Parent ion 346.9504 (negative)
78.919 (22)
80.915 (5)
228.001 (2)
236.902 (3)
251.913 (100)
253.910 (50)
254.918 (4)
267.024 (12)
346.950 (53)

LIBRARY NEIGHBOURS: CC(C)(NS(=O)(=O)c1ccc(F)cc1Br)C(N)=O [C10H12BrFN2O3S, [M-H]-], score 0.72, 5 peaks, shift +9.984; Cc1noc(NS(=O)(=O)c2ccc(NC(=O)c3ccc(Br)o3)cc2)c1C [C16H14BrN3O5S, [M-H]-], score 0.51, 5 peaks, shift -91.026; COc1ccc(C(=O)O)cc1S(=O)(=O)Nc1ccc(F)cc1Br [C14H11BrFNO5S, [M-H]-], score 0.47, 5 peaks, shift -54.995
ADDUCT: [M-H]-
NEUTRAL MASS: 347.9580
FORMULA: C11H10BrFN2O3S
SMILES: C#CCC(NS(=O)(=O)c1ccc(F)cc1Br)C(N)=O
NAME: 2-(2-bromo-4-fluorobenzenesulfonamido)pent-4-ynamide
INSTRUMENT: Bruker timsTOF Pro 2
COLLISION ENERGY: 20 eV
CCS: 158.9
